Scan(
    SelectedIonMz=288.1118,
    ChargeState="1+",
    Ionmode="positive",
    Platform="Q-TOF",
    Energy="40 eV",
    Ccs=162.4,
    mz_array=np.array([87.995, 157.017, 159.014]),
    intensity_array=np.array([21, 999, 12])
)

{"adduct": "[M+H]+", "neutral_mass": "287.1037", "formula": "C12H18ClN3O3", "precursor_ion": "C12H19ClN3O3+", "groups": "amide, methoxy, pyrrolidine, pyrazole, aryl chloride", "smiles": "COC1CN(C(=O)c2nn(C)c(C)c2Cl)CC1OC"}
